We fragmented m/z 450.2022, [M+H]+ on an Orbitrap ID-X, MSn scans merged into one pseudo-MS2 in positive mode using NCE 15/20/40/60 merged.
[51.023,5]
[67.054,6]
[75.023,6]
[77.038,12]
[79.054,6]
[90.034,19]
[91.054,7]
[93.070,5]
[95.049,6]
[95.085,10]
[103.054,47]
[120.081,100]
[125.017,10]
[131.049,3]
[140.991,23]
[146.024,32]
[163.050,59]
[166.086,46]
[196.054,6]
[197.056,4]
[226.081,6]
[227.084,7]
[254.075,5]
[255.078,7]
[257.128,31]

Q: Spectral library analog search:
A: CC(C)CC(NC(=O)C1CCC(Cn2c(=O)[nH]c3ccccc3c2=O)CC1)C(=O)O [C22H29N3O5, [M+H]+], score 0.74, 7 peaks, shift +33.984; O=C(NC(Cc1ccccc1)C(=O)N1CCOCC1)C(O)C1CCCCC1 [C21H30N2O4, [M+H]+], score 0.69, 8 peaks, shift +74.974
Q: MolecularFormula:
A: C25H27N3O5
Q: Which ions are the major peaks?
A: 166.086 C9H12NO2+; 163.050 C8H7N2O2+; 146.024 C8H4NO2+; 120.081 C8H10N+; 103.054 C8H7+
Q: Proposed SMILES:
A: O=C(NC(Cc1ccccc1)C(=O)O)C1CCC(Cn2c(=O)[nH]c3ccccc3c2=O)CC1
